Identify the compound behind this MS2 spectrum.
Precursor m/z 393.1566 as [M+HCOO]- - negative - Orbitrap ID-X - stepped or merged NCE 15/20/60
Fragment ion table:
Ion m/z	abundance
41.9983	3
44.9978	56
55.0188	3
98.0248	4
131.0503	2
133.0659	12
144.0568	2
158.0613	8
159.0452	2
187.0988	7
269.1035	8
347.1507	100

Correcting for [M+HCOO]-, the parent compound comes out at 393.1566 - 44.9982 = 348.1584 Da.
Accurate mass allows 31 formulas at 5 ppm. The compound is C20H20N4O2 (-0.7 ppm, 13 rings plus double bonds).
Formulas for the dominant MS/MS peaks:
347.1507 C20H19N4O2-, loss of formic acid from the adduct (CH2O2)
269.1035 C14H13N4O2-, loss of C7H8O2
187.0988 C10H11N4-, loss of C11H10O4
158.0613 C10H8NO-, loss of C11H13N3O3
133.0659 C9H9O-, loss of C12H12N4O3
Likely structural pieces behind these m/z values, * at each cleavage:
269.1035 *C(=O)CCC(=O)NCc1cccnc1-c1cnn(C)c1
187.0988 *NCc1cccnc1-c1cnn(C)c1
133.0659 *CCC(=O)c1ccccc1
Structure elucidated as Cn1cc(-c2ncccc2CNC(=O)CCC(=O)c2ccccc2)cn1; its formula is C20H20N4O2.
